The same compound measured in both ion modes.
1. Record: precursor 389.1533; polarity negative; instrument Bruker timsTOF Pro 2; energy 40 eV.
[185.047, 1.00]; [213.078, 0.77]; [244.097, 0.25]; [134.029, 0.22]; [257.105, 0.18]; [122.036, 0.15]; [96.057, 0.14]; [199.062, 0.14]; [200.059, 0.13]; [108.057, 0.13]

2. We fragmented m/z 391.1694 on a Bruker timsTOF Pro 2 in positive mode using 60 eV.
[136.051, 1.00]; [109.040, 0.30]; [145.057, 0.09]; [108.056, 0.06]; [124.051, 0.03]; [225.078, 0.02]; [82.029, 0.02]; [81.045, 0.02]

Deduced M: 390.1606 from 389.1533 as [M-H]-; 390.1621 from 391.1694 as [M+H]+.
FORMULA: C18H20F2N6O2
FRAGMENTS: from the [M+H]+ precursor, 145.057 C6H7F2N2+; 136.051 C6H6N3O+; 109.040 C5H5N2O+; 108.056 C5H6N3+
SMILES: COc1ccccc1NC(=O)c1c(C)n[nH]c1NCc1cnn(CC(F)F)c1
